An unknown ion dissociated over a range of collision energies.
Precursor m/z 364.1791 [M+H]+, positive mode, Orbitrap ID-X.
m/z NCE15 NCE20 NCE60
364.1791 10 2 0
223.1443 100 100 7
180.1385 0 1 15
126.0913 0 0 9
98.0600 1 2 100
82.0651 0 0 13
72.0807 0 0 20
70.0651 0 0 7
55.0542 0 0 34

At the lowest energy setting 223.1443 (C12H19N2O2+) is the base peak; at the highest, 98.0600 (C5H8NO+) is.
Main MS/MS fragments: 223.1443 C12H19N2O2+; 180.1385 C11H18NO+; 98.0600 C5H8NO+; 82.0651 C5H8N+; 72.0807 C4H10N+; 55.0542 C4H7+
Q: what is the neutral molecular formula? C19H26ClN3O2
2D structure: Cc1ccc(Cl)cc1NC(=O)N1CCC(CC(=O)N2CCCC2)CC1
Compound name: N-(5-CHLORO-2-METHYLPHENYL)-4-[2-OXO-2-(PYRROLIDIN-1-YL)ETHYL]PIPERIDINE-1-CARBOXAMIDE
